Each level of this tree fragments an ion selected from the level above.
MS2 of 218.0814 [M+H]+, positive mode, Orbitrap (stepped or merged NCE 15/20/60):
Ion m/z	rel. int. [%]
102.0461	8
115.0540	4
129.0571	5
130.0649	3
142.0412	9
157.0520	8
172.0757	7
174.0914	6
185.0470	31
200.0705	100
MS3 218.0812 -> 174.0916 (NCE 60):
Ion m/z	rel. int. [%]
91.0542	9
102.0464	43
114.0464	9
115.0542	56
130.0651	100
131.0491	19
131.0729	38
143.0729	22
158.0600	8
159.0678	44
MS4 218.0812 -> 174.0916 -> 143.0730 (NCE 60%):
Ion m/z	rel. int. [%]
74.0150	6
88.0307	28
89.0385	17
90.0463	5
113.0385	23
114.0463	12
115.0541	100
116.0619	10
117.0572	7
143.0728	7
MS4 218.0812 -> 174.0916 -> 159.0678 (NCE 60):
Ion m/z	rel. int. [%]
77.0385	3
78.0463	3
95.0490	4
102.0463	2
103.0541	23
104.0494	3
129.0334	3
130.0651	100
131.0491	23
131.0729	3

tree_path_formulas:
C12H12NO3+ -(CO2)-> C11H12NO+ -(CH3O)-> C10H9N+
C12H12NO3+ -(CO2)-> C11H12NO+ -(CH3)-> C10H9NO+
Identify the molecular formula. C12H11NO3. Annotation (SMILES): COc1ccccc1-c1c[nH]cc1C(=O)O.
